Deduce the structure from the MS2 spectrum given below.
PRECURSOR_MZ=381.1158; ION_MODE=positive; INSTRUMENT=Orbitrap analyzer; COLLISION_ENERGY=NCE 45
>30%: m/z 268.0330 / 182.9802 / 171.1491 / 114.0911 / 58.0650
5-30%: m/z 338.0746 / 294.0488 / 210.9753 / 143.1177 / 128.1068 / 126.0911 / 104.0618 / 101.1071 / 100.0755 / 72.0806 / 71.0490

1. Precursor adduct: [M+H]+
2. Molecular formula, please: C18H25BrN2O2
3. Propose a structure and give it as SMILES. O=C(CCc1ccccc1Br)N1CCCN(C2CCOC2)CC1
